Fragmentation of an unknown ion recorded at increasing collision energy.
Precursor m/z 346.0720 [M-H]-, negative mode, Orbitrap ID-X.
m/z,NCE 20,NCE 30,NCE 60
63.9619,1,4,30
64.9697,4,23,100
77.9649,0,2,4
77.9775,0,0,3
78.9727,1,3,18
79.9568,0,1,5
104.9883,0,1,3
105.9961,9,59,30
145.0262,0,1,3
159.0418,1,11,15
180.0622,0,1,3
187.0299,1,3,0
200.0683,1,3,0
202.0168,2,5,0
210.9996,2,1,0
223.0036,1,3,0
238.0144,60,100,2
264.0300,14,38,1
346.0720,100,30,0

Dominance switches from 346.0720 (C15H15F3NO3S-) to 64.9697 (HO2S-) across the collision energy range.
Which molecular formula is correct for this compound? C15H16F3NO3S. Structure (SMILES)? CC(Cc1ccco1)NS(=O)(=O)Cc1ccc(C(F)(F)F)cc1.
